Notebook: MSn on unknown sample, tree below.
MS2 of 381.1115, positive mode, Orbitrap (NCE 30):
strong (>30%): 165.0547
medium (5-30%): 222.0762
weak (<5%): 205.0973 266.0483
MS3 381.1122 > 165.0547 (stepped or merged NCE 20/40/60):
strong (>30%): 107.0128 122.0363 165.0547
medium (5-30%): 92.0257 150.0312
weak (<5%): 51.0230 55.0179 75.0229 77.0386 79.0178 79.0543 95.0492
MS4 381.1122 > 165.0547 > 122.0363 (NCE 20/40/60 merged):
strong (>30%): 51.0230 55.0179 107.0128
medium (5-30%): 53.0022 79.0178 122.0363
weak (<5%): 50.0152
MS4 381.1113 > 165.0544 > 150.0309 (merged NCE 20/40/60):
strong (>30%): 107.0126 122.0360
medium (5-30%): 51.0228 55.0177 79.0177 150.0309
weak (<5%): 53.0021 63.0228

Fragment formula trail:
C17H21N2O6S+ -(C8H12N2O3S)-> C9H9O3+ -(C2H3O)-> C7H6O2+
C17H21N2O6S+ -(C8H12N2O3S)-> C9H9O3+ -(CH3)-> C8H6O3+
{"adduct": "[M+H]+", "formula": "C17H20N2O6S", "name": "methicillin", "smiles": "COc1cccc(OC)c1C(=O)NC1C(=O)N2C1SC(C)(C)C2C(=O)O"}
